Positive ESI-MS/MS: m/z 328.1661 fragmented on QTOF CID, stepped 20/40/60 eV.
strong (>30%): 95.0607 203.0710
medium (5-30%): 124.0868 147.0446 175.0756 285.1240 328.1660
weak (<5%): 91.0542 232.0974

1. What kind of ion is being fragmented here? [M+H]+
2. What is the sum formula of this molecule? C18H21N3O3
3. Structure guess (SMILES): CCOc1ccc2c(c1)C=C(C(=O)N(C)Cc1cnn(C)c1)CO2
